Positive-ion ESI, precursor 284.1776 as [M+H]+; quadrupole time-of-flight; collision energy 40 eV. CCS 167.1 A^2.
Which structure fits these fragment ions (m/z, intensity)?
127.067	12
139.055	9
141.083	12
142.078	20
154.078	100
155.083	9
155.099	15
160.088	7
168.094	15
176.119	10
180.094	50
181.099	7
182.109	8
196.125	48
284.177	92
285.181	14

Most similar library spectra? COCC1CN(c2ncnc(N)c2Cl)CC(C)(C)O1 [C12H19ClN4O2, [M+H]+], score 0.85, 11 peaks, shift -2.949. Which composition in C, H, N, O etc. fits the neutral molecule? C14H22FN3O2. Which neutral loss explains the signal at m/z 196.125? C4H8O2. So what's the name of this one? 4-(6-ethyl-5-fluoropyrimidin-4-yl)-6-(methoxymethyl)-2,2-dimethylmorpholine. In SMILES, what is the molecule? N1(c2ncnc(CC)c2F)CC(COC)OC(C)(C)C1.
